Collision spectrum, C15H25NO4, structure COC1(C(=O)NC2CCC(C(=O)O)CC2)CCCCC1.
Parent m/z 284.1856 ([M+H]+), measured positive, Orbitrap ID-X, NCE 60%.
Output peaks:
m/z 81.070, Int. 100 [C6H9+] / m/z 126.091, Int. 15 [C7H12NO+] / m/z 79.054, Int. 10 [C6H7+] / m/z 55.054, Int. 7 [C4H7+] / m/z 109.064, Int. 6 [C7H9O+] / m/z 83.085, Int. 5 [C6H11+] / m/z 113.096, Int. 3 [C7H13O+]
